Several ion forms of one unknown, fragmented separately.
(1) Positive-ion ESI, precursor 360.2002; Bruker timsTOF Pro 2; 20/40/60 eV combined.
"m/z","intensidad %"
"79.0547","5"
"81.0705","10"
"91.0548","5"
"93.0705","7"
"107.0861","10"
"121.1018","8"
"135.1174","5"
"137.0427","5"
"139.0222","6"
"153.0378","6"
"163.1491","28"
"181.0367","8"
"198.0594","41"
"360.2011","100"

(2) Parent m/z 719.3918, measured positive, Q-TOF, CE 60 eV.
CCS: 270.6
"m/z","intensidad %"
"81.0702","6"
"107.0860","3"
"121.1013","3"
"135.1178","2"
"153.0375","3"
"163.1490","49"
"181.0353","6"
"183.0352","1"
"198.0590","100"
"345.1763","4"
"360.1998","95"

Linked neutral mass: 359.1929 from 360.2002 as [M+H]+, 359.1923 from 719.3918 as [2M+H]+
Molecular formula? C21H29NO2S. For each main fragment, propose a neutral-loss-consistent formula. from the [M+H]+ precursor, 198.0594 C9H12NO2S+; 163.1491 C12H19+; 121.1018 C9H13+; 107.0861 C8H11+; 81.0705 C6H9+. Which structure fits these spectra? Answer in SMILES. CC(NC(=O)Cc1ccc(S(C)=O)cc1)C12CC3CC(CC(C3)C1)C2.
